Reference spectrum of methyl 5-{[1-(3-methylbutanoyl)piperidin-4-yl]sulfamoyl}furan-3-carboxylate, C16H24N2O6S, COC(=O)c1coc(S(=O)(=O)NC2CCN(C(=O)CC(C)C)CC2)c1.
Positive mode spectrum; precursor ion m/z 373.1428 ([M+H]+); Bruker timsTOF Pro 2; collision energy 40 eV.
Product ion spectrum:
67.0547 | 2.4; 82.0654 | 3.5; 84.0809 | 100.0; 85.0650 | 6.2; 289.0854 | 7.5
Ion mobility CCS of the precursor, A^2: 190.1
